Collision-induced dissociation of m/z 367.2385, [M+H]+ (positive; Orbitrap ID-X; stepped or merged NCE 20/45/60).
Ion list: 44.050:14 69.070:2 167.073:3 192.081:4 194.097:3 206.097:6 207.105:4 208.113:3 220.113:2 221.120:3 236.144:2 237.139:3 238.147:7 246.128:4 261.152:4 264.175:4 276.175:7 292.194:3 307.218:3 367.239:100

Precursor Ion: C23H31N2O2+
Formula: C23H30N2O2
Rdbe: 10
Class: Alkaloids and derivatives > Ergoline and derivatives > Clavines and derivatives
Np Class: Alkaloids / Tryptophan alkaloids
Smiles: C=CC(C)(C)c1[nH]c2cccc3c2c1CC1C3C(OC(C)=O)C(C)CN1C
Name: Fumigaclavine C
Main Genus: Aspergillus
